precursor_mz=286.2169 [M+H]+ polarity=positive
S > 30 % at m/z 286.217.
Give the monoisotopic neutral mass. 285.2093
Formulas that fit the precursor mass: C19H27NO (+1.3 ppm), C9H25F2N7O (+2.7 ppm), C16H28FNO2 (-2.7 ppm)
Molecular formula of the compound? C19H27NO
Instrument: Orbitrap ID-X
CE: NCE 20
